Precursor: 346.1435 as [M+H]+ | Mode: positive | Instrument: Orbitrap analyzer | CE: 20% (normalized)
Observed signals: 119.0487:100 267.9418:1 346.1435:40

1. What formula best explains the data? C22H19NO3
2. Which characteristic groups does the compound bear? ester; amide; benzene ring
3. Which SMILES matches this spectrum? Cc1ccccc1C(=O)Nc1ccc(OC(=O)c2ccccc2C)cc1
